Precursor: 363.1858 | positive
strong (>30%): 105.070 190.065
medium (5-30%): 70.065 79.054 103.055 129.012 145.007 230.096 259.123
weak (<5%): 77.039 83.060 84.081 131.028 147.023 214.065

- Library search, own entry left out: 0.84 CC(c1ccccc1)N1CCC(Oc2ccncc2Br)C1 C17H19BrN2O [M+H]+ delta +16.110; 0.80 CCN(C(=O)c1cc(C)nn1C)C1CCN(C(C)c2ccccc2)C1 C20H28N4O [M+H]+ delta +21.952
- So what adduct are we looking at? [M+H]+
- Formula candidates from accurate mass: C10H28ClFN8OS (+1.6 ppm), C18H26N4O2S (+2.4 ppm), C23H23FN2O (-2.5 ppm), C20H27ClN2O2 (+6.7 ppm); 59 CHNOPSFCl formulas within 10 ppm
- Identify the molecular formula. C18H26N4O2S
- Interpreted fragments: 230.096 C9H16N3O2S+, 145.007 C4H5N2O2S+, 129.012 C4H5N2OS+, 105.070 C8H9+, 70.065 C4H8N+
- Diagnostic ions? 77.039 = phenyl, 70.065 = pyrrolinium (proline/pyrrolidine immonium)
- What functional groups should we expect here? tertiary amine; sulfonamide; benzene ring; pyrrolidine; imidazole
- SMILES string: CCN(C1CCN(C(C)c2ccccc2)C1)S(=O)(=O)c1cn(C)cn1
- Which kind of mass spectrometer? Bruker timsTOF Pro 2
- Collision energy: 40 eV
- Collision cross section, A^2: 182.6
